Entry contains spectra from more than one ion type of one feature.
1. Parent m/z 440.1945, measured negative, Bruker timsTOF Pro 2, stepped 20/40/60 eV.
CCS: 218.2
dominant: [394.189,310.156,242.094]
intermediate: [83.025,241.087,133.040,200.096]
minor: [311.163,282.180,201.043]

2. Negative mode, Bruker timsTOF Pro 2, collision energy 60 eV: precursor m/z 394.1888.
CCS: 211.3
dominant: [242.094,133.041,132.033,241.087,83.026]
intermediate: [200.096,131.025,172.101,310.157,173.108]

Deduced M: 395.1963 from 440.1945 as [M+HCOO]-, 395.1961 from 394.1888 as [M-H]-.
{"formula": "C21H25N5O3", "fragments": "from the [M+HCOO]- precursor, 394.189 C21H24N5O3-; 310.156 C18H20N3O2-; 242.094 C13H12N3O2-; 133.040 C7H5N2O-; 83.025 C3H3N2O-", "smiles": "Cc1nc(C2(NC(=O)c3ccc4c(c3)[nH]c(=O)n4C3CCCC3)CCCC2)no1"}
